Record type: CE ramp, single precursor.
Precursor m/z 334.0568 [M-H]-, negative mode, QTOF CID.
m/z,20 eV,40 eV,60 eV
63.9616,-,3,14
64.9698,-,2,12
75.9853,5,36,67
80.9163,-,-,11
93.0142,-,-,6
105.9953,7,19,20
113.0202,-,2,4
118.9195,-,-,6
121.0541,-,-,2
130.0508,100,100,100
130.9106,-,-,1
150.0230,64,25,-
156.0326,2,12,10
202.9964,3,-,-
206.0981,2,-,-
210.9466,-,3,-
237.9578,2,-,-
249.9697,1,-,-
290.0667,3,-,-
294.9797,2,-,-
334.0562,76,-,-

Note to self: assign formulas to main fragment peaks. 150.0230 C4H8NO3S-; 75.9853 CH2NOS-; 64.9698 HO2S-; 63.9616 O2S-
Best-fit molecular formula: C13H15F2NO5S
Structure, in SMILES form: O=C(O)C1CN(S(=O)(=O)CCc2c(F)cccc2F)CCO1
